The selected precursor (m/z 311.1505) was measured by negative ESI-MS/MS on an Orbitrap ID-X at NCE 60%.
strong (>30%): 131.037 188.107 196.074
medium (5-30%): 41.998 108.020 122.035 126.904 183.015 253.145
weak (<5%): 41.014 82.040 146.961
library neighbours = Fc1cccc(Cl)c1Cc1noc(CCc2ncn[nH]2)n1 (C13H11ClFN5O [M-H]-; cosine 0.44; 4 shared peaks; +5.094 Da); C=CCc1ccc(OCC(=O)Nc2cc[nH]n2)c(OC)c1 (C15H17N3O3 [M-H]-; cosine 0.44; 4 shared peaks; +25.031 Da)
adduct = [M-H]-
neutral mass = 312.1586
candidate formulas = C12H21ClN8 (0.0 ppm), C17H28OS2 (-1.2 ppm), C16H24O6 (+1.6 ppm), C17H20N4O2 (-2.7 ppm), C10H25N4O5P (+4.9 ppm); 17 CHNOPSFCl formulas within 5 ppm
formula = C17H20N4O2
precursor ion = C17H19N4O2-
diagnostic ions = 41.998 = cyanate
smiles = CC(C)Cn1ccc2c(OCC(=O)Nc3ccn[nH]3)cccc21
name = 2-((1-isobutyl-1H-indol-4-yl)oxy)-N-(1H-pyrazol-3-yl)acetamide
